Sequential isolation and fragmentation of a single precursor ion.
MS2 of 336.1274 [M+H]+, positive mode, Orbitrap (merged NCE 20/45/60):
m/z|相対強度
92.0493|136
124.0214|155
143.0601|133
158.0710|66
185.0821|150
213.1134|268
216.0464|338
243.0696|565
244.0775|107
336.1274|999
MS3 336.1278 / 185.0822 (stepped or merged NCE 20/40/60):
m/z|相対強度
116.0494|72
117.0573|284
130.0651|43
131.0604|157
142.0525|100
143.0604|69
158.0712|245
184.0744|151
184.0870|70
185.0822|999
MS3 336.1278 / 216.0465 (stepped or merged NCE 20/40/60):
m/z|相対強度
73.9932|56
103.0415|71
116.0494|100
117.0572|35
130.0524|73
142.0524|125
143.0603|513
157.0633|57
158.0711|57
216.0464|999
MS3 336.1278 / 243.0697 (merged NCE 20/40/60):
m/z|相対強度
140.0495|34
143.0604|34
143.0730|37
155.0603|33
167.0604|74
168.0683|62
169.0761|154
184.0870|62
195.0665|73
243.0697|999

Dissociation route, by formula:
C18H18N5S+, minus C8H9NS gives C10H9N4+
C18H18N5S+, minus C8H10N gives C10H8N4S+
C18H18N5S+, minus C6H7N gives C12H11N4S+
formula: C18H17N5S
smiles: c1ccc(CSc2nnc(-c3c[nH]c4ccccc34)n2CC)cn1
